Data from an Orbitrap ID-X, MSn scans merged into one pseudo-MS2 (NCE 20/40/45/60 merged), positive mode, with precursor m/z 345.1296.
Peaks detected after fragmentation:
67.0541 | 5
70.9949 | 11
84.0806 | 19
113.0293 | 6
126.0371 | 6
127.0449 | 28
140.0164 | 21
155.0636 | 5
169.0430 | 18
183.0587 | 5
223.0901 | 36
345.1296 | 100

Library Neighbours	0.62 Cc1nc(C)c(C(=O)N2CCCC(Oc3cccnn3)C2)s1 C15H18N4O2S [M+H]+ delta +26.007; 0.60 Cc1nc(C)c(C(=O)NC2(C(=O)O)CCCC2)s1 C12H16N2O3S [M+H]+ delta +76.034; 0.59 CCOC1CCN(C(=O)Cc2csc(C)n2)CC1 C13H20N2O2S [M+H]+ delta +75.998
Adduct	[M+H]+
Neutral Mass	344.1228
Candidate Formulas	C13H26FO5PS (+0.2 ppm), C11H20F3N4O3P (-0.5 ppm), C15H24N2O3S2 (-1.5 ppm), C12H22F2N2O5S (+1.7 ppm), C13H24ClF2N2O2P (-2.5 ppm); 38 CHNOPSFCl formulas within 5 ppm
Formula	C15H24N2O3S2
Smiles	Cc1nc(C)c(C(=O)N2CCC(S(=O)(=O)CC(C)C)CC2)s1
